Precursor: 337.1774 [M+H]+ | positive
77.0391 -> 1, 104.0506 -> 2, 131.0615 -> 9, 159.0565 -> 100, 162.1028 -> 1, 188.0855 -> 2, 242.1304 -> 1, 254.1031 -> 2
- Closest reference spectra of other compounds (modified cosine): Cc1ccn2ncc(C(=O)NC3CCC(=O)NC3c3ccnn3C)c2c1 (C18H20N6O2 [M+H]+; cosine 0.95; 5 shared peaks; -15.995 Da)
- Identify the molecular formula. C18H20N6O
- Major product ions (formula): 159.0565 C9H7N2O+; 131.0615 C8H7N2+
- double_bond_equivalents: 12
- Does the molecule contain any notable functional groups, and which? amide, pyridine, piperidine, imidazole
- Candidate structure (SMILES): Cc1ccn2cc(C(=O)N3CCC(Nc4cccnn4)CC3)nc2c1
- Exam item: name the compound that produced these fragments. N-(1-{7-methylimidazo[1,2-a]pyridine-2-carbonyl}piperidin-4-yl)pyridazin-3-amine
- Which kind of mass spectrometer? Bruker timsTOF Pro 2
- Energy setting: 40 eV
- Collision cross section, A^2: 177.1
